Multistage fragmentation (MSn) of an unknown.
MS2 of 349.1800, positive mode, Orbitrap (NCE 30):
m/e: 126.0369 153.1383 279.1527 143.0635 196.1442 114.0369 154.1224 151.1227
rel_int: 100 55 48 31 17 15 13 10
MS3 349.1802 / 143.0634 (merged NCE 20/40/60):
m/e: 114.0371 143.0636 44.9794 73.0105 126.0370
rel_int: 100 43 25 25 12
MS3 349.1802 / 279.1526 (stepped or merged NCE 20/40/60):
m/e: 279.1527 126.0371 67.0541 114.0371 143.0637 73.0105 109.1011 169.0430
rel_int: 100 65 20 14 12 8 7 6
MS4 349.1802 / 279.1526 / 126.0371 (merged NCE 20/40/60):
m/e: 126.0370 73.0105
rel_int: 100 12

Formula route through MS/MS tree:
C16H25N6OS+, minus C10H14N4O gives C6H11N2S+
C16H25N6OS+, minus CH2N4 gives C15H23N2OS+, minus C9H15NO gives C6H8NS+
Q: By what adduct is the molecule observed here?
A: [M+H]+
Q: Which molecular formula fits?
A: C16H24N6OS
Q: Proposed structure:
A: Cc1csc(CCNC(=O)CC2(Cn3cnnn3)CCCCC2)n1
